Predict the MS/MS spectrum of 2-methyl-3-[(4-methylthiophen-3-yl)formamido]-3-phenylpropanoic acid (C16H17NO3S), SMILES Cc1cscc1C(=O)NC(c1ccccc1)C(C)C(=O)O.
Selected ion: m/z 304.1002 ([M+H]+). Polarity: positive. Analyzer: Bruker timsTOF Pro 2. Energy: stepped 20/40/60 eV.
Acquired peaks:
| m/z | rel. int. | ion |
|---|---|---|
| 79.0553 | 6 | C6H7+ |
| 91.0555 | 6 | C7H7+ |
| 97.0116 | 13 | C5H5S+ |
| 99.0275 | 9 | C5H7S+ |
| 106.0660 | 7 | C7H8N+ |
| 107.0498 | 10 |  |
| 117.0709 | 4 | C9H9+ |
| 125.0067 | 100 | C6H5OS+ |
| 142.0329 | 22 | C6H8NOS+ |
| 145.0657 | 5 | C10H9O+ |
| 230.0642 | 15 | C13H12NOS+ |
| 286.0899 | 3 | C16H16NO2S+ |
